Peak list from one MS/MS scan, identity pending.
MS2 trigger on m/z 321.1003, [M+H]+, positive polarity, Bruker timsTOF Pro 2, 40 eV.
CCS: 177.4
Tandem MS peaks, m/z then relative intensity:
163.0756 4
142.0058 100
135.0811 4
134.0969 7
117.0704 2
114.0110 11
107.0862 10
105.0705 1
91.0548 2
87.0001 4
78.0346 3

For [M+H]+ the neutral molecule weighs 321.1003 - 1.0073 = 320.0930.
Of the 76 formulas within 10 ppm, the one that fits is C16H17ClN2O3 (+0.8 ppm, RDBE 9).
Main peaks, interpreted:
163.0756 C10H11O2+, loss of C6H7ClN2O
142.0058 C6H5ClNO+, loss of C10H13NO2
135.0811 C9H11O+, loss of C7H7ClN2O2
134.0969 C9H12N+, loss of C7H6ClNO3
114.0110 C5H5ClN+, loss of C11H13NO3
107.0862 C8H11+, loss of C8H7ClN2O3
78.0346 C5H4N+, loss of C11H14ClNO3
Conclusion: 2-[(4-chloro-1-methyl-1H-pyrrol-2-yl)formamido]-2-(3,5-dimethylphenyl)acetic acid, C16H17ClN2O3, Cc1cc(C)cc(C(NC(=O)c2cc(Cl)cn2C)C(=O)O)c1.
